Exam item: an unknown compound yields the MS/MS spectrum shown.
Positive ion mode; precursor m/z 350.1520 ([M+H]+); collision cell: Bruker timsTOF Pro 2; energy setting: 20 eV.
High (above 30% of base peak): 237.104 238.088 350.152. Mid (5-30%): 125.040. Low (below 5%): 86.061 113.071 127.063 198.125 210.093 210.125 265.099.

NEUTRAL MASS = 349.1438
FRAGMENTS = 238.088 C12H13FNO3+, 127.063 C6H9NO2+, 125.040 C7H6FO+
FORMULA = C17H20FN3O4
RDBE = 9
GROUPS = amide, benzene ring, morpholine, aryl fluoride
SMILES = CC(C)c1nnc(C2COCCN2C(=O)COc2ccccc2F)o1
